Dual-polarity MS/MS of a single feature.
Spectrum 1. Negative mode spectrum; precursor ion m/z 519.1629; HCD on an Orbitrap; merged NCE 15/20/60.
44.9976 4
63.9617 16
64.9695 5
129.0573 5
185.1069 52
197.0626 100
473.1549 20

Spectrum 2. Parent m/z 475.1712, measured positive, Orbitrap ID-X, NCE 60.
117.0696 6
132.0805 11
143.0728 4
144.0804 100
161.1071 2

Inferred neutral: 474.1647 from 519.1629 as [M+HCOO]-, 474.1639 from 475.1712 as [M+H]+
Chemical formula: C24H30N2O4S2. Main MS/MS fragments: from the [M+H]+ precursor, 144.0804 C10H10N+; 143.0728 C10H9N+; 132.0805 C9H10N+; 117.0696 C9H9+. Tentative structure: CC(C)(C)c1ccc(S(=O)(=O)C2CS(=O)(=O)CC2NCCc2c[nH]c3ccccc23)cc1.
